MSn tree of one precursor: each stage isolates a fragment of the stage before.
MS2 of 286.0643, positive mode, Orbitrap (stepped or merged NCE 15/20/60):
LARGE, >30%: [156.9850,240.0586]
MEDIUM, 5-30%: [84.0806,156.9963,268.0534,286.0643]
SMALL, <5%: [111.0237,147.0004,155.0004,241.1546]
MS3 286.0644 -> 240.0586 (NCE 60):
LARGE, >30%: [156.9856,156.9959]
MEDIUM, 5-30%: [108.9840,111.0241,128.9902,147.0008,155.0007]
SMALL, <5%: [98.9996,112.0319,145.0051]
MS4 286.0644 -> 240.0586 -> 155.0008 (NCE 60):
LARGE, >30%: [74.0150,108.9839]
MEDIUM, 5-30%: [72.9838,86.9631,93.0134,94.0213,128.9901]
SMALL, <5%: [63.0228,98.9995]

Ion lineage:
C13H14ClFNO3+ -(CH2O2)-> C12H12ClFNO+
Which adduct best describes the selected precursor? [M+H]+. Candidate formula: C13H13ClFNO3. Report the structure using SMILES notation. C(=O)(NC1(C(=O)O)CCCC1)c1cccc(F)c1Cl.
